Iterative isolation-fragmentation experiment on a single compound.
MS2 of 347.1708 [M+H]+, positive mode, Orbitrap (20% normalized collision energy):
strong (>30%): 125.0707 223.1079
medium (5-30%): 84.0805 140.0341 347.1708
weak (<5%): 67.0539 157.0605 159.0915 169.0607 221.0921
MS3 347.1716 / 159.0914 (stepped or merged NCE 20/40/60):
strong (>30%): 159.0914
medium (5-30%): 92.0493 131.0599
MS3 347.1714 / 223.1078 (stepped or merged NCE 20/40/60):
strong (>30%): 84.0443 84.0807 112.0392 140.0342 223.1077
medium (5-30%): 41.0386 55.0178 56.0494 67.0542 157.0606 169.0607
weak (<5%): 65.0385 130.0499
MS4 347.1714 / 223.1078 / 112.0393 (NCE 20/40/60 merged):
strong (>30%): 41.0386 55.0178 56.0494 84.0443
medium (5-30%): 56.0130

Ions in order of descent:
C17H23N4O4+, minus C7H12N2O4 gives C10H11N2+
C17H23N4O4+, minus C6H8N2O gives C11H15N2O3+, minus C6H9NO gives C5H6NO2+
- Molecular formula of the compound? C17H22N4O4
- Which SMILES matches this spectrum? c1nc(OC2CCN(C(=O)CN3C(=O)CCC3=O)CC2)ncc1CC
